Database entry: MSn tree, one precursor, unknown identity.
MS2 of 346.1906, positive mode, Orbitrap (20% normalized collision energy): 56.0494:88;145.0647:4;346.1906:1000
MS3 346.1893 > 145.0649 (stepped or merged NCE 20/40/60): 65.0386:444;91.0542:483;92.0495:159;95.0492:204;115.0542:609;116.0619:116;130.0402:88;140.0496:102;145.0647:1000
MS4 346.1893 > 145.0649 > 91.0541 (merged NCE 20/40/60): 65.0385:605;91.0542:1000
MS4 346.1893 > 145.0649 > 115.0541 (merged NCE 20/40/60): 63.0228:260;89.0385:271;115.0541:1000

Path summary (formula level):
C22H24N3O+ -(C12H15N3)-> C10H9O+ -(C3H2O)-> C7H7+
C22H24N3O+ -(C12H15N3)-> C10H9O+ -(CH2O)-> C9H7+
Question: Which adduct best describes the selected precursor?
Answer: [M+H]+
Question: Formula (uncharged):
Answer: C22H23N3O
Question: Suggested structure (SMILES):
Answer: N1(C(=O)Cc2cccc(C)c2)CC(n2c(C3CC3)nc3ccccc32)C1
